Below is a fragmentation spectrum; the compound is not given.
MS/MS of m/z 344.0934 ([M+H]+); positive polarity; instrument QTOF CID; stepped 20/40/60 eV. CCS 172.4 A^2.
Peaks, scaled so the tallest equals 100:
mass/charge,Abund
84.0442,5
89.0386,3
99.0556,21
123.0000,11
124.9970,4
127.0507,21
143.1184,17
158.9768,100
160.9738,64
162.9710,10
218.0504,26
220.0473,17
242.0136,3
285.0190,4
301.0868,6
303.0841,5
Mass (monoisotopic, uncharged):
343.0854
Give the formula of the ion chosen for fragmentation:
C15H20Cl2N3O2+
Fragmentation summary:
301.0868 C14H19Cl2N2O+; 218.0504 C10H14Cl2N+; 158.9768 C7H5Cl2+; 143.1184 C7H15N2O+; 127.0507 C5H7N2O2+; 123.0000 C7H4Cl+; 99.0556 C4H7N2O+; 84.0442 C4H6NO+
Interpret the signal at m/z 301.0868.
C14H19Cl2N2O+
From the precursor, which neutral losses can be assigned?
CHNO (isocyanic acid) to 301.0868
Which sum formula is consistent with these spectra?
C15H19Cl2N3O2
Index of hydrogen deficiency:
7
Contained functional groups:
amide, urea, benzene ring, aryl chloride
Structure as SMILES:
CC(C)N(Cc1ccc(Cl)c(Cl)c1)C(=O)C1(NC(N)=O)CC1
